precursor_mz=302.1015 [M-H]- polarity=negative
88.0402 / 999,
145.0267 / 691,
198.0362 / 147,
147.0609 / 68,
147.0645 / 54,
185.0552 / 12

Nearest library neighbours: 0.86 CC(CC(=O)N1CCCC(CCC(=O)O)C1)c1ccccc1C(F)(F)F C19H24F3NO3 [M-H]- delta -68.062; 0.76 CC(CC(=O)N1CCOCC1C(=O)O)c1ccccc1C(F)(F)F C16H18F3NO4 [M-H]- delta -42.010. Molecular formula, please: C14H16F3NO3. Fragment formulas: 147.0609 C10H8F-, 145.0267 C7H4F3-, 88.0402 C3H6NO2-. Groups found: carboxylic acid, amide, benzene ring, trifluoromethyl. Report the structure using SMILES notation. CC(CC(=O)NCCC(=O)O)c1ccc(C(F)(F)F)cc1. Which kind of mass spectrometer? Bruker timsTOF Pro 2. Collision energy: 60 eV. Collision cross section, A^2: 171.2.
